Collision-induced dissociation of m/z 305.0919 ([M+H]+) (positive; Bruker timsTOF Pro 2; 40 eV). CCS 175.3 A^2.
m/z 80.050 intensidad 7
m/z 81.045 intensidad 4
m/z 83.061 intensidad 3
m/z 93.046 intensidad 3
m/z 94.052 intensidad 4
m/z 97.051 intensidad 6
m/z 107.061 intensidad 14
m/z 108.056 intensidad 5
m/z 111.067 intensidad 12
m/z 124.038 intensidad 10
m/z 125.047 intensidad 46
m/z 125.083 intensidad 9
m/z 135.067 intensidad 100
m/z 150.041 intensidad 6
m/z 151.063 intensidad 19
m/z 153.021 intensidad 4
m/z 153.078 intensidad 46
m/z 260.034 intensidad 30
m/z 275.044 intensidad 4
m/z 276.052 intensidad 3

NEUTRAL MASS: 304.0839
FORMULA: C13H13ClN6O
PRECURSOR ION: C13H14ClN6O+
FRAGMENTS: 275.044 C11H8ClN6O+; 260.034 C11H7ClN5O+; 150.041 C5H4N5O+; 125.083 C5H9N4+; 111.067 C4H7N4+; 108.056 C5H6N3+; 97.051 C3H5N4+; 94.052 C5H6N2+
GROUPS: benzene ring, pyrazole, aryl chloride
SMILES: CCNc1n[nH]c(N)c1-c1nc(-c2ccc(Cl)cc2)no1
NAME: 4-[3-(4-chlorophenyl)-1,2,4-oxadiazol-5-yl]-N3-ethyl-1H-pyrazole-3,5-diamine
